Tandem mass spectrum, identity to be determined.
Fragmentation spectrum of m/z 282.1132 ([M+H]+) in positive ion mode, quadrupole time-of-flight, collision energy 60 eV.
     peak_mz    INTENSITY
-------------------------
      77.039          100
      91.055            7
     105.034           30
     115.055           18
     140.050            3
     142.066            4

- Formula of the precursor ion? C17H16NO3+
- Major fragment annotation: 142.066 C10H8N+, 115.055 C9H7+, 105.034 C7H5O+, 91.055 C7H7+, 77.039 C6H5+
- From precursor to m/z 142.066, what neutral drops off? C7H8O3
- Give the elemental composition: C17H15NO3
- What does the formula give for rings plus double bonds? 11
- Which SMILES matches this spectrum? O=C(O)c1ccc2c(c1)CN(C(=O)c1ccccc1)CC2
